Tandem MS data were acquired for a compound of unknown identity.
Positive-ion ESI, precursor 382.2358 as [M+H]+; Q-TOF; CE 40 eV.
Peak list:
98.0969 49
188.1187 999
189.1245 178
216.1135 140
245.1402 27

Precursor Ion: C20H28N7O+
Fragments: 216.1135 C12H14N3O+; 188.1187 C11H14N3+; 98.0969 C6H12N+
Formula: C20H27N7O
Groups: amide, pyridine, piperidine, pyrazole
Smiles: Cc1nc2c(c(C)nn2C)c(C)c1CC(=O)N1CCCC(Cn2ccnn2)C1
